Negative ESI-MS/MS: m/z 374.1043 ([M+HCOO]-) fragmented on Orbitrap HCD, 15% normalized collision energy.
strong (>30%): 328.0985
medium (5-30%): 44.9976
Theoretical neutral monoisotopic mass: 329.1059. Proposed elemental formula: C14H15N7OS. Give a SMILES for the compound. Cc1cc(-c2nn3c(-c4cc(CC(C)C)[nH]n4)nnc3s2)no1.
